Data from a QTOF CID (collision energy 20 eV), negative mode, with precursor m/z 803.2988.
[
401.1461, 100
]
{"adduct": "[2M-H]-", "formula": "C18H17F3N8", "precursor_ion": "C36H33F6N16-"}
